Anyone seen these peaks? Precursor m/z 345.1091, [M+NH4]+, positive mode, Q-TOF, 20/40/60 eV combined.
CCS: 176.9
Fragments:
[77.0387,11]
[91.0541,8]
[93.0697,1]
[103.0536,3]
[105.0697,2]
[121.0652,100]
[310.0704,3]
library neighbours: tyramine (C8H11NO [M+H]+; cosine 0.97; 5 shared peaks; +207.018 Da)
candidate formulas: C10H19ClN3O5P (+0.6 ppm), C11H14F4N3O2P (-2.1 ppm), C15H15F2NO3S (+3.7 ppm), C9H16F2N5O2PS (+6.8 ppm), C8H16F3NO9 (-7.5 ppm); 69 CHNOPSFCl formulas within 10 ppm
formula: C15H15F2NO3S
precursor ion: C15H19F2N2O3S+
fragments: 121.0652 C8H9O+; 91.0541 C7H7+; 77.0387 C6H5+
smiles: Cc1cc(F)c(S(=O)(=O)NCc2cccc(CO)c2)cc1F
name: 2,5-difluoro-N-{[3-(hydroxymethyl)phenyl]methyl}-4-methylbenzene-1-sulfonamide
